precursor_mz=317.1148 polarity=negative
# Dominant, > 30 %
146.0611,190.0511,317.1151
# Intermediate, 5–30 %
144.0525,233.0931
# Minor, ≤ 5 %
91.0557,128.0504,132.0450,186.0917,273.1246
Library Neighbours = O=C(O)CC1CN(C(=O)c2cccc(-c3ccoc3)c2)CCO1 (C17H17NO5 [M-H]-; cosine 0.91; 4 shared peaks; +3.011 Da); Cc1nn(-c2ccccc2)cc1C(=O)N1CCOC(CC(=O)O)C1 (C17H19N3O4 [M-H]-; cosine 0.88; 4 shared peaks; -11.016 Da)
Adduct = [M-H]-
Neutral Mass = 318.1216
Candidate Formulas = C7H20F2N8S2 (+0.1 ppm), C16H18N2O5 (+1.6 ppm), C19H23ClS (+3.7 ppm), C17H19FN2OS (+5.9 ppm), C20H18N2S (+9.5 ppm); 57 CHNOPSFCl formulas within 10 ppm
Formula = C16H18N2O5
Precursor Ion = C16H17N2O5-
Groups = carboxylic acid, amide, lactam, benzene ring, morpholine
Smiles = C1CN(C(=O)CN2Cc3ccccc3C2=O)CC(CC(=O)O)O1
Instrument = Bruker timsTOF Pro 2
Collision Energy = 20/40/60 eV combined
Ccs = 177.1
